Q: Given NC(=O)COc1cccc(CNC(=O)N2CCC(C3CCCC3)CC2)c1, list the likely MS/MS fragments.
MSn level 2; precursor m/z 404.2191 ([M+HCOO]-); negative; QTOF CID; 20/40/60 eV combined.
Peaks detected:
147.0557;18 = C8H7N2O-
148.0402;3 = C8H6NO2-
205.0624;26 = C10H9N2O3-
300.2082;35 = C18H26N3O-
301.1910;6 = C18H25N2O2-
358.2145;100 = C20H28N3O3-
404.2163;10
